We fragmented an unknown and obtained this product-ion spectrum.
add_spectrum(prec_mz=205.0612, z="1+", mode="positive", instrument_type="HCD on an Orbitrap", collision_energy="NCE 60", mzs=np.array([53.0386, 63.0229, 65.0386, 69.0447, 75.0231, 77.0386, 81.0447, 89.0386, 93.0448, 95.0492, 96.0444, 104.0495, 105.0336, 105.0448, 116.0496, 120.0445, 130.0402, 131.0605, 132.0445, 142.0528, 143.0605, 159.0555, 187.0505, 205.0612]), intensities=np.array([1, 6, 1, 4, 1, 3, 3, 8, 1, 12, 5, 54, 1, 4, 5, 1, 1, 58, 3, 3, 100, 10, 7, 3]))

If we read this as [M+H]+, the neutral should be 205.0612 - 1.0073 = 204.0539 Da.
Neutral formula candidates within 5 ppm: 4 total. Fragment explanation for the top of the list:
C10H8N2O3 +2.1 ppm, 100%
C5H11F3N2OS -2.4 ppm, 0%
C8H10F2N2S +3.2 ppm, 30%
C7H9FN2O4 -3.5 ppm, 13%
The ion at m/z 143.0605 discriminates the candidates: C10H8N2O3 gives C9H7N2+, while C8H10F2N2S offers no subformula.
Fragment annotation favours C10H8N2O3, with a +2.1 ppm error and RDBE of 8.
How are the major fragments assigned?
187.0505 C10H7N2O2+, loss of water (H2O)
159.0555 C9H7N2O+, loss of formic acid (or H2O + CO) (CH2O2)
143.0605 C9H7N2+, loss of CH2O3
142.0528 C9H6N2+, loss of CH3O3
131.0605 C8H7N2+, loss of C2H2O3
95.0492 C6H7O+, loss of C4H2N2O2
77.0386 C6H5+, loss of C4H4N2O3; phenyl
69.0447 C3H5N2+, loss of C7H4O3
63.0229 C5H3+, loss of C5H6N2O3
Parts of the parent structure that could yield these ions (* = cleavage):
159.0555 *c1cc(-n2ccnc2)ccc1O
143.0605 *c1ccc(-n2ccnc2)cc1*
142.0528 *c1ccc(-n2ccnc2)cc1*
95.0492 *c1ccc(O)c(*)c1
Spectrum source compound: O=C(O)c1cc(-n2ccnc2)ccc1O, C10H8N2O3.
